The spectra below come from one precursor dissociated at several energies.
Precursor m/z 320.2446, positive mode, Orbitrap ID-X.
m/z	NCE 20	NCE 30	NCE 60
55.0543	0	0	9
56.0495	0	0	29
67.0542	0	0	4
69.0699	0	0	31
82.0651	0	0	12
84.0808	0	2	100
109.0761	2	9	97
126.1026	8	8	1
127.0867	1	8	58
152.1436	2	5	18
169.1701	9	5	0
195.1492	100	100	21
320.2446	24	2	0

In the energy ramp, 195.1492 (C11H19N2O+) starts as the base peak and 84.0808 (C5H10N+) ends as it.
adduct: [M+H]+
fragments: 195.1492 C11H19N2O+; 152.1436 C10H18N+; 127.0867 C6H11N2O+; 109.0761 C6H9N2+; 84.0808 C5H10N+; 82.0651 C5H8N+; 69.0699 C5H9+; 56.0495 C3H6N+
formula: C17H29N5O
smiles: CCc1cc(CNC(=O)NC2CCN(C3CCCC3)CC2)[nH]n1
